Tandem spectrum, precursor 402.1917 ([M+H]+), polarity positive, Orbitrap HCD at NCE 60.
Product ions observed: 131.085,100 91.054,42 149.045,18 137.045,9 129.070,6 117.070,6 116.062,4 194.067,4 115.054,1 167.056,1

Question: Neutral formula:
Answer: C23H23N5O2
Question: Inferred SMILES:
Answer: O=C(Cn1ncc2c(=O)[nH]cnc21)NC(CCCc1ccccc1)c1ccccc1
